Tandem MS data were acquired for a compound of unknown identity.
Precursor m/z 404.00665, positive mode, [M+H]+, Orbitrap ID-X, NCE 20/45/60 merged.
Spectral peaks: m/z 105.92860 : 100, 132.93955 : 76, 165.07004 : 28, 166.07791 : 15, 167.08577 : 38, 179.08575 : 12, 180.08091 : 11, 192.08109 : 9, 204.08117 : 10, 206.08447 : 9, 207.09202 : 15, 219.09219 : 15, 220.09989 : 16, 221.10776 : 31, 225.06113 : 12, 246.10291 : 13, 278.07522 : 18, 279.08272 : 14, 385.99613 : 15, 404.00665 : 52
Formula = C17H14BrN3O2S
Groups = carboxylic acid; thioether; benzene ring; aryl bromide
Smiles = O=C(O)CSc1nnc(Br)n1-c1ccc(C2CC2)c2ccccc12
Name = Lesinurad
